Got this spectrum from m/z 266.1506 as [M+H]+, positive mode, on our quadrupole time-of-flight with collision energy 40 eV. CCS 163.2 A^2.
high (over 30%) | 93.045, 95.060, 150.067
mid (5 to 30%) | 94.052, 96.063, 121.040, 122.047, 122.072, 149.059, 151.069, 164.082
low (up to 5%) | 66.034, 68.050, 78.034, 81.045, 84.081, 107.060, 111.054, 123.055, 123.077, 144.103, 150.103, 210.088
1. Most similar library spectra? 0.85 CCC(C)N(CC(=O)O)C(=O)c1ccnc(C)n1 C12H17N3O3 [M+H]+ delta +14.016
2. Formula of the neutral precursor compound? C13H19N3O3
3. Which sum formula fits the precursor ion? C13H20N3O3+
4. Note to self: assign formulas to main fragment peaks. 150.067 C7H8N3O+; 95.060 C5H7N2+; 93.045 C5H5N2+
5. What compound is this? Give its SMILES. O=C(c1ccnc(C)n1)N(CC(=O)OC)C(C)CC
6. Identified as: methyl 2-[N-(butan-2-yl)-1-(2-methylpyrimidin-4-yl)formamido]acetate
